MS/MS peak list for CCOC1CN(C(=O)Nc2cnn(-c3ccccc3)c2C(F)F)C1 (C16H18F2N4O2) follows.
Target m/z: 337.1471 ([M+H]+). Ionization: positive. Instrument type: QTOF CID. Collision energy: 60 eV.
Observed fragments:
mz 77.039; I 0.143 | mz 89.038; I 0.367 | mz 102.035; I 0.128 | mz 116.051; I 0.544 | mz 134.041; I 0.109 | mz 141.045; I 0.752 | mz 143.061; I 0.235 | mz 168.057; I 0.130 | mz 173.051; I 0.120 | mz 196.052; I 1.000
